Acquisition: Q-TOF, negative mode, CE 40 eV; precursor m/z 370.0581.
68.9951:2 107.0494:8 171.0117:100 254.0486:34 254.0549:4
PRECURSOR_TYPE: [M+HCOO]-. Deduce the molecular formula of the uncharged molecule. C12H14F3NO4S. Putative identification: 1-(4-methoxybenzenesulfonyl)-3-(trifluoromethyl)pyrrolidin-3-ol. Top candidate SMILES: COc1ccc(S(=O)(=O)N2CCC(O)(C(F)(F)F)C2)cc1.
